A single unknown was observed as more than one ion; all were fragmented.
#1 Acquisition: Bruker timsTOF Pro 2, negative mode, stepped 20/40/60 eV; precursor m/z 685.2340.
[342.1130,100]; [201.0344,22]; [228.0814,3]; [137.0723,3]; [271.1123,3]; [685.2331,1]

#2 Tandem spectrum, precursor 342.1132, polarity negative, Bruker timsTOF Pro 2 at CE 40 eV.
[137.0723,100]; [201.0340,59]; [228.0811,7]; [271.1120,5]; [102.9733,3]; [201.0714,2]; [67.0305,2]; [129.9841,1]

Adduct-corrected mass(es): 343.1206 from 685.2340 as [2M-H]-, 343.1205 from 342.1132 as [M-H]-.
Formula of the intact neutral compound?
C14H21N3O5S
Which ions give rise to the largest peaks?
from the [M-H]- precursor, 271.1120 C12H19N2O3S-; 228.0811 C9H14N3O2S-; 201.0340 C7H9N2O3S-; 137.0723 C7H9N2O-; 102.9733 C2HNO2S-
Structure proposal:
CC1(C)CCN(S(=O)(=O)c2cnn(C3CCOC3)c2)C1C(=O)O
